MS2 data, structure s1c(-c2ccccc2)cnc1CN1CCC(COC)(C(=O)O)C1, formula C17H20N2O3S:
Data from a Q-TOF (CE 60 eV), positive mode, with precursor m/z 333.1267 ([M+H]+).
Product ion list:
masses <- c(77.039, 89.039, 90.047, 96.081, 97.029, 103.055, 110.061, 111.045, 115.055, 121.011, 127.063, 128.050, 129.055, 130.066, 134.019, 140.051, 141.058, 142.087, 147.027, 174.038)
heights <- c(36, 26, 23, 89, 623, 435, 25, 55, 25, 39, 26, 135, 251, 153, 1000, 79, 41, 43, 903, 342)
ann <- c("C6H5+", NA, NA, "C6H10N+", "C5H5O2+", NA, "C6H8NO+", "C6H7O2+", NA, NA, "C6H9NO2+", NA, "C6H9O3+", NA, NA, NA, NA, "C7H12NO2+", NA, "C10H8NS+")
